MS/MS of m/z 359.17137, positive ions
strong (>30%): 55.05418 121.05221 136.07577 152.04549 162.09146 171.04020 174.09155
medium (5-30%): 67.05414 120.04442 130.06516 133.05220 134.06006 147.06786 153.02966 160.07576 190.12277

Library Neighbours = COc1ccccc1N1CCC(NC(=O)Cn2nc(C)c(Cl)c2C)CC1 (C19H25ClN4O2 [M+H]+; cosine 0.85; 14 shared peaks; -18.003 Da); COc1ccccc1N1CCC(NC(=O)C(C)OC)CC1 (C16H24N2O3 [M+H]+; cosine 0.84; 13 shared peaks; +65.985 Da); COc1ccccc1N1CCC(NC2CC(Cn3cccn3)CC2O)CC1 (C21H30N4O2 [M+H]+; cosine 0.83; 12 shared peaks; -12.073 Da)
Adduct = [M+H]+
Formula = C18H22N4O4
Smiles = COc1ccccc1N1CCC(NC(=O)c2cn(C)c(=O)[nH]c2=O)CC1
Instrument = Orbitrap ID-X
Collision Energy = NCE 60%
